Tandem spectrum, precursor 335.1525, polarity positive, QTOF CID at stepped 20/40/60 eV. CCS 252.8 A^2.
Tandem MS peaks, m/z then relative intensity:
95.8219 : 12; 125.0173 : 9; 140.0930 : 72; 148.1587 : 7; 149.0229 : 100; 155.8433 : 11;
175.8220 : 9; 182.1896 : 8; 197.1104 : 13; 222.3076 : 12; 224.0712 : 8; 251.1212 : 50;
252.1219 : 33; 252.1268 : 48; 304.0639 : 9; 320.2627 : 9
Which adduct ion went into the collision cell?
[M+H]+
Which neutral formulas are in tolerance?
C17H23N2O3P (+1.8 ppm), C16H19FN4O3 (+3.3 ppm), C11H17F3N8O (-7.5 ppm), C13H25F3O4S (+8.0 ppm), C13H20F6N2O (-8.3 ppm); 54 CHNOPSFCl formulas within 10 ppm
Write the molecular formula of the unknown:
C16H19FN4O3
Annotated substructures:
amide; tertiary amine; benzene ring; piperazine; aryl fluoride
Write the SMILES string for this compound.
N1(C(=O)COc2ccccc2F)CCN(C)C(c2nc(C)no2)C1
Substance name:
2-(2-fluorophenoxy)-1-[4-methyl-3-(3-methyl-1,2,4-oxadiazol-5-yl)piperazin-1-yl]ethan-1-one
